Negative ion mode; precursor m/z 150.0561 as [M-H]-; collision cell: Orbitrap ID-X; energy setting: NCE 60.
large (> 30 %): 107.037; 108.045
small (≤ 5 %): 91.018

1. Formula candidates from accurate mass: C8H9NO2 (+0.3 ppm)
2. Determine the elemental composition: C8H9NO2
3. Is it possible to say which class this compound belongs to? Anilides
4. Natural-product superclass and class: Alkaloids > Anthranilic acid alkaloids
5. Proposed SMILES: CC(=O)Nc1ccccc1O
6. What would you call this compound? 2-Acetamidophenol
